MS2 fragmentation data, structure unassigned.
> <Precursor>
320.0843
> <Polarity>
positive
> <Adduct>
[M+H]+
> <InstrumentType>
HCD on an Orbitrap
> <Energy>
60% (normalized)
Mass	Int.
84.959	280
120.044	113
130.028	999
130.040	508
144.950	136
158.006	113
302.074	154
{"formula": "C18H13N3OS", "smiles": "Cc1nc(-c2ccccc2NC(=O)c2cccc(C#N)c2)cs1"}
